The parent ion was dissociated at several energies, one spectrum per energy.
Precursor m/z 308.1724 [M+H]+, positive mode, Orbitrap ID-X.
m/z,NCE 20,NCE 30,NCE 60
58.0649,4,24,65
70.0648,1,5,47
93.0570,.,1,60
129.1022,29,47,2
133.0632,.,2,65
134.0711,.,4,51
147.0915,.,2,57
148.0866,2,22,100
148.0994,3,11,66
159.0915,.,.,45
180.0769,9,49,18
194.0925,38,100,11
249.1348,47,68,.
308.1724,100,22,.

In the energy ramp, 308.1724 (C14H22N5O3+) starts as the base peak and 148.0866 (C8H10N3+) ends as it.
Major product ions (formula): 249.1348 C12H17N4O2+, 194.0925 C9H12N3O2+, 180.0769 C8H10N3O2+, 159.0915 C10H11N2+, 148.0994 C9H12N2+, 148.0866 C8H10N3+, 147.0915 C9H11N2+, 134.0711 C7H8N3+
Provide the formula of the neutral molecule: C14H21N5O3
Can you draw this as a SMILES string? N(C)C(=O)CN1CCCN(c2nccc(C)c2[N+](=O)[O-])CC1
